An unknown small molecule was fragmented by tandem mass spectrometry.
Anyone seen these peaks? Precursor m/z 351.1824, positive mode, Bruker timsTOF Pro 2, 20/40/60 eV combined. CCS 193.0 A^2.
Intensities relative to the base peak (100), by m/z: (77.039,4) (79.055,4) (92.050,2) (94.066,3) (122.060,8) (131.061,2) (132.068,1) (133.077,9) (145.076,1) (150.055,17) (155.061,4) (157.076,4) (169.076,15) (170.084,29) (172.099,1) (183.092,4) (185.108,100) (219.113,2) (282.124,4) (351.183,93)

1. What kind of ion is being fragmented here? [M+H]+
2. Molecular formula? C20H22N4O2
3. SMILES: c1cccc2c1nc(C1CCCN1C(=O)c1cc(CC)[nH]c(=O)c1)n2C
